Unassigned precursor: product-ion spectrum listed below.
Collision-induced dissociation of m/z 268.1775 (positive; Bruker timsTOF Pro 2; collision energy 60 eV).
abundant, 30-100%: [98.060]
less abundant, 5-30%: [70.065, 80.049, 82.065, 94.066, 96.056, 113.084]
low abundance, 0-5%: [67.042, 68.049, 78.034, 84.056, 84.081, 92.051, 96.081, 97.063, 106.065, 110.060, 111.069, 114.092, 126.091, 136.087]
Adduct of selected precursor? [M+H]+. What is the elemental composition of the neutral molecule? C12H21N5O2. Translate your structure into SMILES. CNC(=O)C1(COC)CCCN1Cc1nc(C)n[nH]1.
